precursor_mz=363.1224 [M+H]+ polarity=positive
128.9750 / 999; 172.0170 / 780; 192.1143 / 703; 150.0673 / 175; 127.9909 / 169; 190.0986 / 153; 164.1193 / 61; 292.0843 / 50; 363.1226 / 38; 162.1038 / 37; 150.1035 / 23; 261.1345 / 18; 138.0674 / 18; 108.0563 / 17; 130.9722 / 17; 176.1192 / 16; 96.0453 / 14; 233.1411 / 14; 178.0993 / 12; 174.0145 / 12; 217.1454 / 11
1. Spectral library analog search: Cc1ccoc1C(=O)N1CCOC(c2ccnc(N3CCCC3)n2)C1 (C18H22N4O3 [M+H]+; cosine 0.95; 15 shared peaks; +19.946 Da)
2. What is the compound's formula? C17H19ClN4O3
3. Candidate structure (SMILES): c1cnc(N2CCCC2)nc1C1CN(C(=O)c2ccc(Cl)o2)CCO1
4. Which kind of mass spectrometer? Bruker timsTOF Pro 2
5. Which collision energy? 40 eV
6. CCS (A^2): 185.7
